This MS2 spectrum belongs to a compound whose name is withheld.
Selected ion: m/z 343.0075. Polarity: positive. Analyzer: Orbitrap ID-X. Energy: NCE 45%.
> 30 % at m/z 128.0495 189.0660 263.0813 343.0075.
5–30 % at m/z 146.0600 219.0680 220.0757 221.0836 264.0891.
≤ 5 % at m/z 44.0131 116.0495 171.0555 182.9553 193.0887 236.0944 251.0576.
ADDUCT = [M+H]+
FORMULA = C16H11BrN2O2
SMILES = NC(=O)c1cc(Oc2ccc(Br)cc2)nc2ccccc12
